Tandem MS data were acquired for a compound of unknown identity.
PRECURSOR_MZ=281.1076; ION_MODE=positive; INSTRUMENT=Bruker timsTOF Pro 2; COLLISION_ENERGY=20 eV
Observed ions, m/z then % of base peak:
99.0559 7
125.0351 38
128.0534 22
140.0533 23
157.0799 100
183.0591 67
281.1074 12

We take [M+H]+, so the intact neutral weighs 281.1076 - 1.0073 = 280.1003 Da.
31 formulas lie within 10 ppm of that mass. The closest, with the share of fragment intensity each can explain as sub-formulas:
C9H17FN4O3S -0.8 ppm, 100%
C10H21N2O3PS -2.6 ppm, 100%
C12H16N4O2S +3.3 ppm, 100%
C9H20N4O2S2 -8.7 ppm, 59%
Tie-break: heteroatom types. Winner C12H16N4O2S (+3.3 ppm, RDBE 7); runner-up C9H17FN4O3S needs more element kinds.
Main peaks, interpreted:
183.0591 C8H11N2OS+, loss of C4H6N2O
157.0799 C7H13N2S+, loss of C5H4N2O2
140.0533 C7H10NS+, loss of C5H7N3O2
128.0534 C6H10NS+, loss of C6H7N3O2
125.0351 C5H5N2O2+, loss of C7H12N2S
Suggested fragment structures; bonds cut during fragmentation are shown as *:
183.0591 *C(=O)NCC(C)c1ncc(C)s1
157.0799 *NCC(C)c1ncc(C)s1
140.0533 *CC(C)c1ncc(C)s1
128.0534 *C(C)c1ncc(C)s1
Record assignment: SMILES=Cc1cc(NC(=O)NCC(C)c2ncc(C)s2)no1; formula=C12H16N4O2S
